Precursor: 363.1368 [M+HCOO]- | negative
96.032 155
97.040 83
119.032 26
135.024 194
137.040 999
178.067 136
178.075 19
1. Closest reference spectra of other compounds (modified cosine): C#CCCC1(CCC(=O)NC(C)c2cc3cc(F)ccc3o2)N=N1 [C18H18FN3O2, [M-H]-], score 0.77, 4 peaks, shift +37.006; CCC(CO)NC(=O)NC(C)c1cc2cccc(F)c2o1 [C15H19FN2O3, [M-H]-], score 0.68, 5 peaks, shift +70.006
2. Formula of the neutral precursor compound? C17H19FN2O3
3. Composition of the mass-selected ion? C18H20FN2O5-
4. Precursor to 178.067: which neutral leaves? C8H11NO4
5. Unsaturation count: 9
6. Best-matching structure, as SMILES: c12cc(F)ccc1oc(C(C)NC(=O)NC1C=CC(CO)C1)c2
7. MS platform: Bruker timsTOF Pro 2
8. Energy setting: 60 eV
9. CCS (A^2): 199.3
